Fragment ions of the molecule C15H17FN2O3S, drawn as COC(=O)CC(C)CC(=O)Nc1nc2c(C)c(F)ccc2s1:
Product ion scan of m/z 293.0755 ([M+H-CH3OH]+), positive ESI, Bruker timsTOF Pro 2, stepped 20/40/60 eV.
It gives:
peak_mz | 293.0782 | 183.0393 | 181.0164 | 168.0179 | 69.0348 | 182.0074 | 186.0401 | 185.0341 | 138.0390 | 209.0174 | 142.0188 | 210.0208 | 247.0597 | 168.0154
Int. | 100.0 | 88.2 | 19.5 | 16.8 | 15.2 | 8.0 | 7.4 | 7.2 | 7.2 | 6.4 | 5.5 | 5.5 | 5.5 | 5.4
